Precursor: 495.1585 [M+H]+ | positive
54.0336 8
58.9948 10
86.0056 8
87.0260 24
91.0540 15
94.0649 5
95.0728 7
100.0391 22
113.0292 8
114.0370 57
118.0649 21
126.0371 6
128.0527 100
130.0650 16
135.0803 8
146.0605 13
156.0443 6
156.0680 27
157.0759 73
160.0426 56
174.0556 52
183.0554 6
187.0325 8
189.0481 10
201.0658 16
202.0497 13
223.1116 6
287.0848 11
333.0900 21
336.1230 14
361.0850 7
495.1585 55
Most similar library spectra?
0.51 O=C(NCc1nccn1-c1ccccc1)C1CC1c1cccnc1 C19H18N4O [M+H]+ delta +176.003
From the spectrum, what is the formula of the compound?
C26H26N2O6S
Formula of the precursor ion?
C26H27N2O6S+
Main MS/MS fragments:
157.0759 C10H9N2+, 128.0527 C6H10NS+, 114.0370 C5H8NS+
Marker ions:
91.0540 = benzyl/tropylium
Q: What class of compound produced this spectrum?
Amino acids, peptides, and analogues
Please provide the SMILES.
CC1(C)SC2C(NC(=O)C(C(=O)Oc3ccc4c(c3)CCC4)c3ccccc3)C(=O)N2C1C(=O)O
Can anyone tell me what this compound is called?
Carindacillin
Instrument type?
Orbitrap ID-X
Collision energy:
NCE 20/45/60 merged
